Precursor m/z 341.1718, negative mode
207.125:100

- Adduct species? [M-H]-
- What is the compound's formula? C17H22N6O2
- Fragment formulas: 207.125 C10H15N4O-
- Determine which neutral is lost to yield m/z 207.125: C7H6N2O
- how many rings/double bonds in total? 10
- Structure, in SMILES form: O=C(NCc1ccncc1)N1CCC(n2nc(C3CC3)[nH]c2=O)CC1
- Instrument: Orbitrap ID-X
- Energy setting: NCE 20%
